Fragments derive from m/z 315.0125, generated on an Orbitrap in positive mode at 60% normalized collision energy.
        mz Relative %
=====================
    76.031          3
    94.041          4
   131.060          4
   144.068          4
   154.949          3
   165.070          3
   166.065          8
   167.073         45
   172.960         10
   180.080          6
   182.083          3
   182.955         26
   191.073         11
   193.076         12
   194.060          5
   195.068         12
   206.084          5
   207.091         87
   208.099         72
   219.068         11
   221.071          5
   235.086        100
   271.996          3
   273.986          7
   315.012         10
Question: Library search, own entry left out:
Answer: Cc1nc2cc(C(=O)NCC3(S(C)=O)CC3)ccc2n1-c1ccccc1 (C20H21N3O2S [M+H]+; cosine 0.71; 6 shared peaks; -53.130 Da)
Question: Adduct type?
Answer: [M+H]+
Question: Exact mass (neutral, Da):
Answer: 314.0055
Question: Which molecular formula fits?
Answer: C15H11BrN2O
Question: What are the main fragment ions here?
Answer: 235.086 C15H11N2O+; 221.071 C14H9N2O+; 219.068 C15H9NO+; 208.099 C14H12N2+; 207.091 C14H11N2+; 206.084 C14H10N2+; 193.076 C13H9N2+; 131.060 C8H7N2+
Question: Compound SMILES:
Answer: Cc1nn(-c2ccc(Br)cc2)c2c(=O)ccccc12
Question: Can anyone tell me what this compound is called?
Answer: 1-(4-bromophenyl)-3-methylcyclohepta[c]pyrazol-8(1H)-one
